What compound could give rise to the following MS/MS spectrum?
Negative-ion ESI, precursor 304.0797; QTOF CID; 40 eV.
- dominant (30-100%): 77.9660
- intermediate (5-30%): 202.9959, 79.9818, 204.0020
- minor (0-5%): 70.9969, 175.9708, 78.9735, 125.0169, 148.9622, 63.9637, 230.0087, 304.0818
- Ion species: [M-H]-
- Candidate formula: C11H19N3O3S2
- Proposed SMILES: Cc1nc(N(CCCCO)C2CC2)sc1S(N)(=O)=O
